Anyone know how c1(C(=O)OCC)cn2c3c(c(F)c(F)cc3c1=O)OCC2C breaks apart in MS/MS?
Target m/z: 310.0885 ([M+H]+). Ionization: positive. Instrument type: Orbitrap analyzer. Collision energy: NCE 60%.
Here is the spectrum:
<peaks>
282.0570 ... 100 <C13H10F2NO4+>
264.0463 ... 17 <C13H8F2NO3+>
242.0254 ... 82
241.0178 ... 19 <C10H5F2NO4+>
240.0099 ... 6 <C10H4F2NO4+>
236.0520 ... 6 <C12H8F2NO2+>
224.0151 ... 16 <C10H4F2NO3+>
196.0565 ... 3 <C10H8F2NO+>
196.0200 ... 18 <C9H4F2NO2+>
195.0122 ... 5 <C9H3F2NO2+>
180.0250 ... 4 <C9H4F2NO+>
168.0251 ... 4 <C8H4F2NO+>
156.0250 ... 7
140.0301 ... 6
97.0104 ... 3
53.0019 ... 3 <C3HO+>
41.0384 ... 16 <C3H5+>
</peaks>
